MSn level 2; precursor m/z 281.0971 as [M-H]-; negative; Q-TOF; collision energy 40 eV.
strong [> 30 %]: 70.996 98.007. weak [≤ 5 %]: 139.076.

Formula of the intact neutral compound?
C13H18N2O3S
Assigned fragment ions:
139.076 C8H11O2-; 98.007 C4H4NS-
Tentative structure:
Cc1ncsc1C(=O)NC1(C(=O)O)CCC(C)CC1
